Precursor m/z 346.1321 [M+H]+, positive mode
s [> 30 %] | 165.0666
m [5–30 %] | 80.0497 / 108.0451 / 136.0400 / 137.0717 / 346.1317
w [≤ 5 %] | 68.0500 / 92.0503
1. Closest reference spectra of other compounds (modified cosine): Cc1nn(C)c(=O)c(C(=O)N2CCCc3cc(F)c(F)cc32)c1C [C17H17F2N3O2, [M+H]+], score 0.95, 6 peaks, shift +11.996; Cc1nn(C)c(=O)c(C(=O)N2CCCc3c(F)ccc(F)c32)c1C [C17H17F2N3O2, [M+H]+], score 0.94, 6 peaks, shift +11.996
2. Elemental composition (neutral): C18H20ClN3O2
3. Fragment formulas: 165.0666 C8H9N2O2+, 136.0400 C7H6NO2+, 108.0451 C6H6NO+
4. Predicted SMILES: Cc1nn(C)c(=O)c(C(=O)N2CC(C)(C)c3c(Cl)cccc32)c1C
5. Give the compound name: 4-(4-chloro-3,3-dimethyl-2,3-dihydro-1H-indole-1-carbonyl)-2,5,6-trimethyl-2,3-dihydropyridazin-3-one
6. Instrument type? Bruker timsTOF Pro 2
7. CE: 20/40/60 eV combined
8. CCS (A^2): 177.4
